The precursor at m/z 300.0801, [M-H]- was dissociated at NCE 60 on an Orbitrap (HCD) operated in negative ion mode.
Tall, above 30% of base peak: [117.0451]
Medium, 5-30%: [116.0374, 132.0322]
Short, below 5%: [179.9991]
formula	C15H15N3O2S
name	N-(3-ethylphenyl)-1H-pyrrolo[2,3-b]pyridine-3-sulfonamide
smiles	CCc1cccc(NS(=O)(=O)c2c[nH]c3ncccc23)c1
